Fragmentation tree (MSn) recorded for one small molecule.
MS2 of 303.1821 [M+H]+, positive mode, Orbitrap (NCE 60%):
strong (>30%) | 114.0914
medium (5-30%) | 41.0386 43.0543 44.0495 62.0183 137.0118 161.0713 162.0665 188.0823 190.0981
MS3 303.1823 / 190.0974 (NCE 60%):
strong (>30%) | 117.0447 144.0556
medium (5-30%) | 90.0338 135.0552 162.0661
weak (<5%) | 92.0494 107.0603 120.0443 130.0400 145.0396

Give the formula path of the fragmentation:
C16H23N4O2+, minus C6H11NO gives C10H12N3O+
{"formula": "C16H22N4O2", "smiles": "c1cccc2nc(NCCNC(=O)C(C)C)c(=O)n(CC)c12"}
